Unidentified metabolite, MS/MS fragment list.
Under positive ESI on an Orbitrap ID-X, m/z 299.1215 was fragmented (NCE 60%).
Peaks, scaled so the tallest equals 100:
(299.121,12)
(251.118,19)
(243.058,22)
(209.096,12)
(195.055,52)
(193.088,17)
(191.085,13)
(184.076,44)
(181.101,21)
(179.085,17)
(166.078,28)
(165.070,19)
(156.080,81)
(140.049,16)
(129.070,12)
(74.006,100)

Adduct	[M+H]+
Formula	C17H18N2OS
Smiles	CSc1nc(=O)c2c([nH]1)-c1ccccc1CC21CCCC1
